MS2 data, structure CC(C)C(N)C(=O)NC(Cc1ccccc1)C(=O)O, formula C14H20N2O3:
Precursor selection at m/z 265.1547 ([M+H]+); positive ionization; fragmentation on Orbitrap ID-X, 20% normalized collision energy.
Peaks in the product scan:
strong (>30%): 72.081
medium (5-30%): 166.086
weak (<5%): 55.054 120.081
